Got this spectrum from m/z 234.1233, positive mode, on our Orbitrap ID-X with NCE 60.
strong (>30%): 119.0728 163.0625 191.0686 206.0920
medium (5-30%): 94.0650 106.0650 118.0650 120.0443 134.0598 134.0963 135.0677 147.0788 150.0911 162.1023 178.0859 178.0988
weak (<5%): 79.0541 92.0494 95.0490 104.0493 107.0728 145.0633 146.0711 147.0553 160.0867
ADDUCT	[M+H]+
FORMULA	C12H15N3O2
SMILES	CCc1cc(C(=O)O)c2c(C)nn(CC)c2n1
